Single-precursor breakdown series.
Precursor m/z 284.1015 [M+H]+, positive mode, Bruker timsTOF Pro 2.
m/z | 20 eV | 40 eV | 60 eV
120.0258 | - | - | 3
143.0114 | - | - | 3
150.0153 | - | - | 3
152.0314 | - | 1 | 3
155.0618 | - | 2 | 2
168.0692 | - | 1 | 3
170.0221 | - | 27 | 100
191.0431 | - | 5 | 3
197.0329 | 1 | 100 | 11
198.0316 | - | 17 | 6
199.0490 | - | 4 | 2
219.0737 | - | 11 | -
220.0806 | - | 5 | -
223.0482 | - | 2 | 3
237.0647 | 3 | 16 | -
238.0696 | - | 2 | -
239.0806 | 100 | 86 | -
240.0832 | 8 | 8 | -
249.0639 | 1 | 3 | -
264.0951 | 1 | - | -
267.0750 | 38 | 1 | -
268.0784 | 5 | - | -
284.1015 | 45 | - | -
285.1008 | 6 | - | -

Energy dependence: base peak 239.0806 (C12H10F3N2+) at low CE -> 170.0221 (C8H3F3N+) at high CE.
Question: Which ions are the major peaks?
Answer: 267.0750 C13H10F3N2O+; 239.0806 C12H10F3N2+; 237.0647 C12H8F3N2+; 197.0329 C9H4F3N2+; 170.0221 C8H3F3N+
Question: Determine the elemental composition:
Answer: C13H12F3N3O
Question: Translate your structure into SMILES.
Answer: C1CC(C(N)=O)CN1c1ccc(C#N)c(C(F)(F)F)c1
Question: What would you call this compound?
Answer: 1-[4-cyano-3-(trifluoromethyl)phenyl]pyrrolidine-3-carboxamide
